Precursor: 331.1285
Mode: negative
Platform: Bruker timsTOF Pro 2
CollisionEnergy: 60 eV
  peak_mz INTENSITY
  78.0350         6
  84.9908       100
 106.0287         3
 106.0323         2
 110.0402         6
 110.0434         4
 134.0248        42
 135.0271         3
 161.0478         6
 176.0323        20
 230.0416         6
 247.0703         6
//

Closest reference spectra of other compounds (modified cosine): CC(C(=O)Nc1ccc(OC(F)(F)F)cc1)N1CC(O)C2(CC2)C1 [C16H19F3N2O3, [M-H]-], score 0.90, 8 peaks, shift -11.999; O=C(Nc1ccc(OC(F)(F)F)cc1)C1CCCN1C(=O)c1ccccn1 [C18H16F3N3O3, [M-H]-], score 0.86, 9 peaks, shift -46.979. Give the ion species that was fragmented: [M-H]-. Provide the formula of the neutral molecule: C15H19F3N2O3. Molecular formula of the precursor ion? C15H18F3N2O3-. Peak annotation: 176.0323 C7H5F3NO-, 134.0248 C7H4NO2-, 84.9908 CF3O-. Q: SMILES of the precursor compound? C1CN(C(C)C(=O)Nc2ccc(OC(F)(F)F)cc2)CCC1O. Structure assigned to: 2-(4-hydroxypiperidin-1-yl)-N-[4-(trifluoromethoxy)phenyl]propanamide.
